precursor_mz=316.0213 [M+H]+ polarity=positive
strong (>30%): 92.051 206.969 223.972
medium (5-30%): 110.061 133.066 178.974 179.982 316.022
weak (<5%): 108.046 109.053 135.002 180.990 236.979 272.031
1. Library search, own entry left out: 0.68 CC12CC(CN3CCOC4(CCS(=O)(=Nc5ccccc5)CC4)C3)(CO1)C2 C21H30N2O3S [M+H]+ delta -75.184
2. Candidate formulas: C11H10NO8P (-1.2 ppm), C14H9N3O2S2 (+1.3 ppm), C9H9F4N3OS2 (+5.4 ppm), C10H7ClFN5O4 (-9.6 ppm); 76 CHNOPSFCl formulas within 10 ppm
3. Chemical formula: C14H9N3O2S2
4. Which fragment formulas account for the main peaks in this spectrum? 223.972 C8H4N2O2S2+, 206.969 C8H3N2OS2+, 179.982 C7H4N2S2+, 178.974 C7H3N2S2+, 92.051 C6H6N+
5. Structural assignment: O=C(OCc1cccnc1)c1cc2c(nc3sccn32)s1
6. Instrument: Bruker timsTOF Pro 2
7. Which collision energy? 40 eV
8. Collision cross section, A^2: 179.3
